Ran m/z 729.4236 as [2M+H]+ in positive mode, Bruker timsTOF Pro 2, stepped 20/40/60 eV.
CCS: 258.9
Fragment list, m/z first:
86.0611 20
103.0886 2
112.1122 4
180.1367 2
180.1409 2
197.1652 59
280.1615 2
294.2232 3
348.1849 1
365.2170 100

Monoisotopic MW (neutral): 364.2086
Which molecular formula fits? C16H27F3N4O2
Which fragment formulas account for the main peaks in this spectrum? 197.1652 C11H21N2O+; 112.1122 C7H14N+; 86.0611 C4H8NO+
Report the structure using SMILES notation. CC(=O)N1CCN(C(=O)NC(CCN)C(F)(F)F)CC12CCCCC2
Identity: 1-acetyl-N-(4-amino-1,1,1-trifluorobutan-2-yl)-1,4-diazaspiro[5.5]undecane-4-carboxamide
